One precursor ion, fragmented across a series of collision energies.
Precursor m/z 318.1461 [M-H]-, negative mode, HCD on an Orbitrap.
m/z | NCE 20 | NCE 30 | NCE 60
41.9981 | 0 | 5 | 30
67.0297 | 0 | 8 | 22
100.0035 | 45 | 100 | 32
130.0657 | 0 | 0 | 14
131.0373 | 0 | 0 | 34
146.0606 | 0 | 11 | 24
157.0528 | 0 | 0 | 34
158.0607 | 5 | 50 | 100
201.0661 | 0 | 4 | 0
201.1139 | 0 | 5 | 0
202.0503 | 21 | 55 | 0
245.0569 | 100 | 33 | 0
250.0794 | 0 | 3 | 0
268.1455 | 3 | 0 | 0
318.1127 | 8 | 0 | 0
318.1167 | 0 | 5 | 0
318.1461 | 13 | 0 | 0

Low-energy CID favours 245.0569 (C12H9N2O4-), whereas high-energy CID favours 158.0607 (C10H8NO-).
FRAGMENTS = 245.0569 C12H9N2O4-; 202.0503 C11H8NO3-; 158.0607 C10H8NO-; 157.0528 C10H7NO-; 146.0606 C9H8NO-; 131.0373 C8H5NO-; 130.0657 C9H8N-; 100.0035 C3H2NO3-
FORMULA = C16H21N3O4
SMILES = CC(C)N(C)C(=O)NC(Cc1c[nH]c2ccc(O)cc12)C(=O)O
